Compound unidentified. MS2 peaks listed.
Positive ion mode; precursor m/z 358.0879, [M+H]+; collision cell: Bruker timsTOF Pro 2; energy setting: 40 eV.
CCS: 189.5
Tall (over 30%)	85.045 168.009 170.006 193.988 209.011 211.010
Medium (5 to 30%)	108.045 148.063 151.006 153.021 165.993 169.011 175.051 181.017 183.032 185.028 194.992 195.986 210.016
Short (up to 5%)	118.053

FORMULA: C14H14ClF2N5O2
SMILES: COc1cc(-n2cnnn2)c(Cl)cc1C(=O)NC1CCCC1(F)F
